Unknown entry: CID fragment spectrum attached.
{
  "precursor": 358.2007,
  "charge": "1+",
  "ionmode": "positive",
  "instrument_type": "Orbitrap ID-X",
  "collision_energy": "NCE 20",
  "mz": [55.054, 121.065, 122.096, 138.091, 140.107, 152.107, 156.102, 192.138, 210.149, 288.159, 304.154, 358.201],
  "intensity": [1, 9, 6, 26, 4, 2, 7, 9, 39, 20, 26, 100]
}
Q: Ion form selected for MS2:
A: [M]+
Q: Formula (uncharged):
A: C21H28NO4+
Q: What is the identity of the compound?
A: cimetropium
Q: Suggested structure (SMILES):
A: C[N+]1(CC2CC2)C2CC(OC(=O)C(CO)c3ccccc3)CC1C1OC12
